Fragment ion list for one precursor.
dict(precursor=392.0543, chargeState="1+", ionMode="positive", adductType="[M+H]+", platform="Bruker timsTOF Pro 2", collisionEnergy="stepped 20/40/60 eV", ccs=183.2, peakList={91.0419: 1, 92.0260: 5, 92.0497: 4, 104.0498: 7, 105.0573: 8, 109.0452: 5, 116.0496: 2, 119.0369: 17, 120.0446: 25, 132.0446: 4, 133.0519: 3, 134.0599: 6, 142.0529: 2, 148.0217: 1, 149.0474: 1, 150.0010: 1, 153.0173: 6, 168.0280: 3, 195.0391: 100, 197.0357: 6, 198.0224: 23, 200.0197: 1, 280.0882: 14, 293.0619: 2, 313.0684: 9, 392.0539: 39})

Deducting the [M+H]+ adduct from the precursor gives 392.0543 - 1.0073 = 391.0470 Da.
Taking C17H14FN3O3S2 from the 189 candidates at 10 ppm (+2.5 ppm error, RDBE 12).
Fragment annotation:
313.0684 C16H12FN3OS+, loss of CH3O2S
198.0224 C8H8NO3S+, loss of C9H7FN2S
195.0391 C9H8FN2S+, loss of C8H7NO3S
120.0446 C7H6NO+, loss of C10H9FN2O2S2
119.0369 C7H5NO+, loss of C10H10FN2O2S2
109.0452 C7H6F+, loss of C10H9N3O3S2; fluorobenzyl
104.0498 C7H6N+, loss of C10H9FN2O3S2
Cleavage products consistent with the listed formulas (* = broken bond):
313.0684 *Nc1ccccc1C(=O)Nc1nc(-c2ccccc2F)cs1
198.0224 *C(=O)c1ccccc1NS(C)(=O)=O
195.0391 *Nc1nc(-c2ccccc2F)cs1
Verdict: CS(=O)(=O)Nc1ccccc1C(=O)Nc1nc(-c2ccccc2F)cs1 (formula C17H14FN3O3S2).
